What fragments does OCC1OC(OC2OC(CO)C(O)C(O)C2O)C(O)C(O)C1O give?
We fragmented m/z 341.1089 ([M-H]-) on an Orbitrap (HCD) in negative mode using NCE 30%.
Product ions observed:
m/z 59.0134 42 | 71.0135 41 | 89.0240 100 | 101.0241 38
